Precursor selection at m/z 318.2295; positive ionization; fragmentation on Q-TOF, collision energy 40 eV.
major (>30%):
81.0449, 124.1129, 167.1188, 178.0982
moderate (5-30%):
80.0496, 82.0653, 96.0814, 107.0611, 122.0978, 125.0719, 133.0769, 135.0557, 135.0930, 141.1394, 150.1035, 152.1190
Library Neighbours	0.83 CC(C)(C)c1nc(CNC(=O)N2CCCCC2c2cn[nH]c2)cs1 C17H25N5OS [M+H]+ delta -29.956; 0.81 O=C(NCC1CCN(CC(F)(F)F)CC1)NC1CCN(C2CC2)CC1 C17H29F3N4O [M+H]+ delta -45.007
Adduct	[M+H]+
Formula	C17H27N5O
Fragments	178.0982 C9H12N3O+; 167.1188 C9H15N2O+; 135.0930 C8H11N2+; 133.0769 C8H9N2+; 125.0719 C6H9N2O+; 124.1129 C8H14N+; 107.0611 C6H7N2+; 81.0449 C4H5N2+
Rdbe	7
Smiles	C=CCN1CCC(NC(=O)N2CCCCC2c2cn[nH]c2)CC1
Name	N-[1-(prop-2-en-1-yl)piperidin-4-yl]-2-(1H-pyrazol-4-yl)piperidine-1-carboxamide
